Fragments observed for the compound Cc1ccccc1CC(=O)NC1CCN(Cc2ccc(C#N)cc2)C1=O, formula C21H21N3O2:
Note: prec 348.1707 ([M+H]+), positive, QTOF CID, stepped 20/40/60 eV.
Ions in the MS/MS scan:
strong (>30%): 105.0708 116.0503 145.0769 216.1146
medium (5-30%): 330.1606 348.1718
weak (<5%): 77.0396 79.0553 89.0394 103.0550 199.0874
